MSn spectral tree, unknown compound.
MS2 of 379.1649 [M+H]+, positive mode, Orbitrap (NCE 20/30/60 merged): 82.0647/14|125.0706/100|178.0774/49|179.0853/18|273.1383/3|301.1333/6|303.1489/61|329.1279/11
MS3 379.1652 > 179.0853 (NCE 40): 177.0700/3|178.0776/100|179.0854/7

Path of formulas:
C22H23N2O4+ -(C8H12N2O4)-> C14H11+
formula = C22H22N2O4
name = Ambrisentan
smiles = COC(c1ccccc1)(c1ccccc1)C(Oc1nc(C)cc(C)n1)C(=O)O
